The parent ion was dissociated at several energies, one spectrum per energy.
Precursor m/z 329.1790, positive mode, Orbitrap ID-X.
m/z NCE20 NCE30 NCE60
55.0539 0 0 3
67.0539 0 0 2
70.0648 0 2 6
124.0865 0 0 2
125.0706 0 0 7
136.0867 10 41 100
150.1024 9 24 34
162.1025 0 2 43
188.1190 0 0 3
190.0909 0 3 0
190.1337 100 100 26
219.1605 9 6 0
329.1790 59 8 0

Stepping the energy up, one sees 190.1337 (C11H16N3+) lose its lead to 136.0867 (C7H10N3+).
ADDUCT: [M+H]+
FRAGMENTS: 190.1337 C11H16N3+, 162.1025 C9H12N3+, 150.1024 C8H12N3+, 136.0867 C7H10N3+
FORMULA: C18H24N4S
SMILES: Cc1cc(C)nc(N2CCC(N3CCc4sccc4C3)CC2)n1
